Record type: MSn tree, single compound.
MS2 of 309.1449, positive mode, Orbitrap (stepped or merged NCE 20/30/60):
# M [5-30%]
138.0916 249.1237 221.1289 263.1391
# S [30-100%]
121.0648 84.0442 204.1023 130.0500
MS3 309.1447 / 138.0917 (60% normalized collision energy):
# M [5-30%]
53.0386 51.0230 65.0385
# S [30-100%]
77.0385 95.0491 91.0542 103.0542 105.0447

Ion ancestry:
C15H21N2O5+, minus C7H9NO4 gives C8H12NO+
- Precursor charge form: [M+H]+
- Best-fit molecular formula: C15H20N2O5
- Structure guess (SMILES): C(Cc1ccc(O)cc1)NC(=O)C(CCC(=O)O)NC(C)=O
